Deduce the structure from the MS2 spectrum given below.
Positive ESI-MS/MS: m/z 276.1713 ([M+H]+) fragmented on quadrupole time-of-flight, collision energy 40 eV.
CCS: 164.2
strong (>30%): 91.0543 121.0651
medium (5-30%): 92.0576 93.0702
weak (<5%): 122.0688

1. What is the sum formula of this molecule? C15H21N3O2
2. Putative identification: [(2-methoxyphenyl)methyl](methyl){[3-(propan-2-yl)-1,2,4-oxadiazol-5-yl]methyl}amine
3. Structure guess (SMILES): COc1ccccc1CN(C)Cc1nc(C(C)C)no1
